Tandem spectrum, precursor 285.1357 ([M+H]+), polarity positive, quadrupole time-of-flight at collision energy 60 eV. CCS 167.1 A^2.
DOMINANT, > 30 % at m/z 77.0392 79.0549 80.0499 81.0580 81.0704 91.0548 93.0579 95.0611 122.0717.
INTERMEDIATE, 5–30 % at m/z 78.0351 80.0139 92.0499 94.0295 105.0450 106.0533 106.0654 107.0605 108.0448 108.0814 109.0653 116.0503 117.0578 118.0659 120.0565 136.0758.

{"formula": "C15H16N4O2", "smiles": "Cn1ccc(-c2noc(-c3noc4c3CCCCC4)n2)c1"}
